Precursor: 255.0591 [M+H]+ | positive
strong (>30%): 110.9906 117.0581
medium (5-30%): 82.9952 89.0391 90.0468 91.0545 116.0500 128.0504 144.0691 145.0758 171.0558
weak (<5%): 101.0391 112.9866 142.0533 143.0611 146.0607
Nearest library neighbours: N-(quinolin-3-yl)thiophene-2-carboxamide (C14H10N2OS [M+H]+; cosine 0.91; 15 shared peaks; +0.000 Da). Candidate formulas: C9H13F2O4P (-0.5 ppm), C14H10N2OS (+1.7 ppm), C10H16ClFO2S (-10.0 ppm); 29 CHNOPSFCl formulas within 10 ppm. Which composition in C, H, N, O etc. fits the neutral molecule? C14H10N2OS. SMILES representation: O=C(Nc1cccc2ncccc12)c1cccs1. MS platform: Bruker timsTOF Pro 2. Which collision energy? 60 eV. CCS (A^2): 157.6.
